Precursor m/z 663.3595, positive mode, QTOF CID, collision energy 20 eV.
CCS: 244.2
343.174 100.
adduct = [2M+Na]+
formula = C16H24N4O3
fragments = 343.174 C16H24N4NaO3+
